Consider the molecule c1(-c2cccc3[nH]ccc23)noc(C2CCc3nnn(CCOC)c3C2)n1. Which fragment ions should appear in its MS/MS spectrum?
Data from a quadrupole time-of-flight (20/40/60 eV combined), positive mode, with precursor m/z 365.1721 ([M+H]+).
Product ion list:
big peaks, above 30% of base peak: 365.173 [C19H21N6O2+]
mid-size peaks, 5-30%: 117.058 [C8H7N+]; 120.081; 152.108; 158.072 [C9H8N3+]; 208.109
small peaks, below 5%: 77.039 [C6H5+]; 94.065; 116.050 [C8H6N+]; 131.061 [C8H7N2+]; 148.077
